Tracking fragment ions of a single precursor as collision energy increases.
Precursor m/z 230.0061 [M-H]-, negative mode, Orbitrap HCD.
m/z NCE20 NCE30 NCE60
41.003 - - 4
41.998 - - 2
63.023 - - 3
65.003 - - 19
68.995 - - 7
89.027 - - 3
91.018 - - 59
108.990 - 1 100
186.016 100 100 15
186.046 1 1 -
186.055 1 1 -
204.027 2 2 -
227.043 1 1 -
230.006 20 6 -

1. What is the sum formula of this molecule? C9H4F3NO3
2. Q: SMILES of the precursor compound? O=C(O)c1ccc2nc(C(F)(F)F)oc2c1
